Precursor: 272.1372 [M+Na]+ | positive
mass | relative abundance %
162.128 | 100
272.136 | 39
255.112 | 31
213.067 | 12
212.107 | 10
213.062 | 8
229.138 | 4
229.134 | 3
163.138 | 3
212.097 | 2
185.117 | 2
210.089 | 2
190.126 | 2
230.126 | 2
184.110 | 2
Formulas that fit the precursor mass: C13H19N3O2 (+1.0 ppm), C10H20FN3O3 (-3.6 ppm), C8H20ClN7 (+4.4 ppm), C12H24ClNO2 (-6.3 ppm); 5 CHNOPSFCl formulas within 10 ppm. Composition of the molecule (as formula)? C13H19N3O2. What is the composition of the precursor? C13H19N3NaO2+. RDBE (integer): 6. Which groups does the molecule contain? amide, imide, aniline nitrogen, urea, benzene ring. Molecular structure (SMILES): Cc1ccccc1N(CC(=O)NC(N)=O)C(C)C. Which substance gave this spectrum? {2-[(2-methylphenyl)(propan-2-yl)amino]acetyl}urea. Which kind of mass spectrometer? Bruker timsTOF Pro 2. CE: 20 eV. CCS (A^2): 171.9.
